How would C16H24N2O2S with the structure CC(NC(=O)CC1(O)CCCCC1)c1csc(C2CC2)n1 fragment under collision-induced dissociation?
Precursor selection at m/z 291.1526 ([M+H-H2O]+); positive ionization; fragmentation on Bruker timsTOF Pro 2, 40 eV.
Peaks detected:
mz[81.070]=2 C6H9+
mz[85.010]=19
mz[95.085]=9 C7H11+
mz[124.021]=5 C6H6NS+
mz[152.053]=100 C8H10NS+
Ion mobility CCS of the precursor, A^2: 170.1
